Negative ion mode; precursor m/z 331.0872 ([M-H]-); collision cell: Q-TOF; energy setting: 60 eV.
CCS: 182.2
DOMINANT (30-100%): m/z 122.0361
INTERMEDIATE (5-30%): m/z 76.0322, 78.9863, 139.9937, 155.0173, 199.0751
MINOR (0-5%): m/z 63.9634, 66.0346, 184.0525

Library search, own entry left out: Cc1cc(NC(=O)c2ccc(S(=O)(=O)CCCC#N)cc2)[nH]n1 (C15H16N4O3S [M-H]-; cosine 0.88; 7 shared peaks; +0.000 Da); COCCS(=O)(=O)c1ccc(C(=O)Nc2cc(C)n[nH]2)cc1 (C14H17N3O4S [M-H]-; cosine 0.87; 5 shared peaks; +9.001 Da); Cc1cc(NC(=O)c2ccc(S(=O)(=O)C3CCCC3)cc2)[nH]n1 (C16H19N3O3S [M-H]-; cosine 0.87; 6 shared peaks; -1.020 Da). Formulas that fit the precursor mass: C15H22ClO4P (+0.2 ppm), C15H16N4O3S (+0.5 ppm), C13H21ClF3O2P (+7.5 ppm); 79 CHNOPSFCl formulas within 10 ppm. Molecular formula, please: C15H16N4O3S. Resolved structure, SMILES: Cc1cc(NC(=O)c2ccc(S(C)(=O)=O)cc2)n(CCC#N)n1.
